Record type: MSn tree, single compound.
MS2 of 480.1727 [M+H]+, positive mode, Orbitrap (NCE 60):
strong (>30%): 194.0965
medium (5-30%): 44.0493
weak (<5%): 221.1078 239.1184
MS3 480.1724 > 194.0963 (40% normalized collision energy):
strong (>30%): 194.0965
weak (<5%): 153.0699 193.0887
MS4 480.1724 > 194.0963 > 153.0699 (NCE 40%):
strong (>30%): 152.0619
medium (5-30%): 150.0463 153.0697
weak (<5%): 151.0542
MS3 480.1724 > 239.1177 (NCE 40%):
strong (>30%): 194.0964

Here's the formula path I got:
C26H24F2N3O4+ -(C12H12F2N2O4)-> C14H12N+ -(C2H3N)-> C12H9+
C26H24F2N3O4+ -(C11H9F2NO3)-> C15H15N2O+
formula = C26H23F2N3O4
smiles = CC(NC(=O)C(O)c1cc(F)cc(F)c1)C(=O)NC1C(=O)N(C)c2ccccc2-c2ccccc21
